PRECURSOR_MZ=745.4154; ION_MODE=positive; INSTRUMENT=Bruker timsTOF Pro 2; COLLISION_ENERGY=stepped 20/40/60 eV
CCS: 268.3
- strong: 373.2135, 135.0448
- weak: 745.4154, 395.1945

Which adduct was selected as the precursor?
[2M+H]+
Exact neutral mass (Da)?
372.2049
Top-ranked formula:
C21H28N2O4
Molecular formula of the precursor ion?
C42H57N4O8+
Marker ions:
135.0448 = methylenedioxybenzyl or methoxybenzoyl
Structure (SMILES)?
CN1CCC(C(=O)N(Cc2ccc3c(c2)OCO3)C2CCCCC2)CC1=O
Compound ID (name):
N-[(1,3-dioxaindan-5-yl)methyl]-N-cyclohexyl-1-methyl-2-oxopiperidine-4-carboxamide
